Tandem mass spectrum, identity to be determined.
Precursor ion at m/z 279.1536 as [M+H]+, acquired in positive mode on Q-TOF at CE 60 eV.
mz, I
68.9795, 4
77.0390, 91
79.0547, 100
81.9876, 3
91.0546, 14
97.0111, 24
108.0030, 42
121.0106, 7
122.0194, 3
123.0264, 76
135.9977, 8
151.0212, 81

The [M+H]+ assignment implies a neutral mass of 279.1536 - 1.0073 = 278.1463 Da.
Of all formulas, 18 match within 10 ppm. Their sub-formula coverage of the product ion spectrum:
C20H19F -2.7 ppm, 45%
C15H22N2OS +3.7 ppm, 99%
C8H19FN8S +9.3 ppm, 78%
Formula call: C15H22N2OS | +3.7 ppm | RDBE 6
Reading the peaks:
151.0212 C8H7OS+, loss of C7H16N2
123.0264 C7H7S+, loss of C8H16N2O
108.0030 C6H4S+, loss of C9H19N2O
79.0547 C6H7+, loss of C9H16N2OS
77.0390 C6H5+, loss of C9H18N2OS; phenyl
Rough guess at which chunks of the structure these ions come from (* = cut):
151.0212 *C(=O)c1ccc(SC)cc1
123.0264 *c1ccc(SC)cc1
108.0030 *Sc1ccc(*)cc1
79.0547 *c1ccc(*)cc1
Hit: 4-(methylsulfanyl)-N-propyl-N-(pyrrolidin-3-yl)benzamide, C15H22N2OS, c1cc(C(=O)N(CCC)C2CCNC2)ccc1SC
